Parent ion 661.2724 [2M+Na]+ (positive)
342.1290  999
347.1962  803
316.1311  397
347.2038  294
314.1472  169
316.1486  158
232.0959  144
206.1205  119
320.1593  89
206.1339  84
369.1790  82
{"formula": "C17H21NO5", "fragments": "232.0959 C13H14NO3+", "smiles": "O=C(O)C1CCCN1C(=O)c1cccc(OCC2CCCO2)c1", "instrument": "Bruker timsTOF Pro 2", "collision_energy": "40 eV", "ccs": "242.9"}
